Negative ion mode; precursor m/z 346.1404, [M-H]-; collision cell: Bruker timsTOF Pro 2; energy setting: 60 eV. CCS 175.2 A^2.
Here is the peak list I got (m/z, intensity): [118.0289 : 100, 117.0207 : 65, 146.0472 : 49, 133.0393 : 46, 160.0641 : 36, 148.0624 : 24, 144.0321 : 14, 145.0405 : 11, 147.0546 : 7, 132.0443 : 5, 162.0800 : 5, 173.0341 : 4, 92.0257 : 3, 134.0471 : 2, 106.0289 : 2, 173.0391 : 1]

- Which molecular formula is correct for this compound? C18H17N7O
- Give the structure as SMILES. CN(CC(=O)NCc1cccc2cccnc12)c1ncnc2nc[nH]c12
